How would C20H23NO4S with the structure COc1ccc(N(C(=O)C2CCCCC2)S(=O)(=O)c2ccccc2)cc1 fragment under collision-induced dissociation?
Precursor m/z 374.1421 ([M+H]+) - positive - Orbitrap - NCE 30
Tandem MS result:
  x=83.0851 y=0.10
  x=122.0595 y=0.04
  x=123.0674 y=1.00
  x=178.0862 y=0.02
  x=198.0911 y=0.04
  x=233.1410 y=0.39
